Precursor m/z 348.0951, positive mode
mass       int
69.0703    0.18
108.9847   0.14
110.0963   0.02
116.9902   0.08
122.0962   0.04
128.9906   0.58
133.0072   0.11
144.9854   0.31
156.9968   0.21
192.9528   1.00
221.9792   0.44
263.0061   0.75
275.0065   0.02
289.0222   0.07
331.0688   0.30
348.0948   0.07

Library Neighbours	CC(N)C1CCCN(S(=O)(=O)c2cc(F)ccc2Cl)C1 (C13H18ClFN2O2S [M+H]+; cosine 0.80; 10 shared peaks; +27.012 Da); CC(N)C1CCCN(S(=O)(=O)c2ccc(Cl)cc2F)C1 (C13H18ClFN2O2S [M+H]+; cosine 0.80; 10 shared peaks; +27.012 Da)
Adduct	[M+NH4]+
Formula	C14H16ClFN2O2S
Fragments	331.0688 C14H17ClFN2O2S+; 263.0061 C9H9ClFN2O2S+; 221.9792 C7H6ClFNO2S+; 192.9528 C6H3ClFO2S+; 128.9906 C6H3ClF+
Smiles	CC(C1CC1)N(CCC#N)S(=O)(=O)c1ccc(F)cc1Cl
Instrument	Bruker timsTOF Pro 2
Collision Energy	20/40/60 eV combined
Ccs	172.8
